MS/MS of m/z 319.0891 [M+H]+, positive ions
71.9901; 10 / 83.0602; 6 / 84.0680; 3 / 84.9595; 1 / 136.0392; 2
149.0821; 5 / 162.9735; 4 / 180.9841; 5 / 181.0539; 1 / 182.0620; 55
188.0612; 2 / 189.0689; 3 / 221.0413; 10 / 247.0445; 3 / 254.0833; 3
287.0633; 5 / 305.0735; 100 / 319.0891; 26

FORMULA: C11H18N4O3S2
FRAGMENTS: 305.0735 C10H17N4O3S2+, 287.0633 C10H15N4O2S2+, 182.0620 C7H10N4S+, 83.0602 C4H7N2+, 71.9901 C2H2NS+
SMILES: COCc1nsc(N2CCN(S(=O)(=O)C3CC3)CC2)n1
INSTRUMENT: Orbitrap ID-X
COLLISION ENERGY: NCE 30
